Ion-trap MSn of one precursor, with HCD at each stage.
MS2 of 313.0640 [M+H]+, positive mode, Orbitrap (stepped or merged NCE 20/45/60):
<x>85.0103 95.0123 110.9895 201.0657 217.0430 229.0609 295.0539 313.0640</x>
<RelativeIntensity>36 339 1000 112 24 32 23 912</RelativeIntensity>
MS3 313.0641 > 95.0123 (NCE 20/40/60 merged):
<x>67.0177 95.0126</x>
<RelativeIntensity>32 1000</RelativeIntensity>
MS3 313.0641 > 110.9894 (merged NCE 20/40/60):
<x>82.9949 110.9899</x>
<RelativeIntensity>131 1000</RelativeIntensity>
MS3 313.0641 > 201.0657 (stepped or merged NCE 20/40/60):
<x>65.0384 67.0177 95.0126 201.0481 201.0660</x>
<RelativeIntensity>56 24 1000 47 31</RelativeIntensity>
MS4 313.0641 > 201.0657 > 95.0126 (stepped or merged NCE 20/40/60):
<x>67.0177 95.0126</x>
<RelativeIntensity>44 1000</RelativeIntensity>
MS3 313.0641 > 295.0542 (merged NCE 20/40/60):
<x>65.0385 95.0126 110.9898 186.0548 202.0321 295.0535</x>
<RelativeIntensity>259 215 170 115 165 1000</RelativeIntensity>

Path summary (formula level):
C16H13N2O3S+ -(C11H10N2OS)-> C5H3O2+
C16H13N2O3S+ -(C11H10N2O2)-> C5H3OS+
C16H13N2O3S+ -(C5H4OS)-> C11H9N2O2+ -(C6H6N2)-> C5H3O2+
C16H13N2O3S+ -(H2O)-> C16H11N2O2S+
formula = C16H12N2O3S
smiles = O=C(Nc1ccc(NC(=O)c2cccs2)cc1)c1ccco1
